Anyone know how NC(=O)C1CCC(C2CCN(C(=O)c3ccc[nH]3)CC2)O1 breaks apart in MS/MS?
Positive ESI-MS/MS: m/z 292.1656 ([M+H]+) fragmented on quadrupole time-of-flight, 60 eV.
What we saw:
77.0394 20
79.0553 27
81.0709 13
82.0658 9
91.0553 37
93.0708 11
94.0297 79
105.0702 10
107.0865 30
109.1022 30
110.0974 61
135.0812 10
136.1125 12
152.1078 9
154.1237 100
199.1454 8
